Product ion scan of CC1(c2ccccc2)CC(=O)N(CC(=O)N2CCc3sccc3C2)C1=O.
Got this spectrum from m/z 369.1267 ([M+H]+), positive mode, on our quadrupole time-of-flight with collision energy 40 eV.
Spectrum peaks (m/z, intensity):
over 30%: 123.026
5 to 30%: 79.055, 117.070, 131.050, 131.086, 132.082, 140.053, 145.065, 174.092, 202.087
up to 5%: 77.039, 111.027
Collision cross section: 183.7
